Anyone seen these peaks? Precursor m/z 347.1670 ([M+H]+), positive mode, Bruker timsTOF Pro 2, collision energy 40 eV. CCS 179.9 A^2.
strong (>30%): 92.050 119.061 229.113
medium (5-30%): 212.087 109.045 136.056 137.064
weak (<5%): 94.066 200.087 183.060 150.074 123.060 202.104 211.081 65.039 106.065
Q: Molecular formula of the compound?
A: C21H19FN4
Q: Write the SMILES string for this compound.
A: c1cnccc1CNC(Cn1cnc2ccccc21)c1ccc(F)cc1
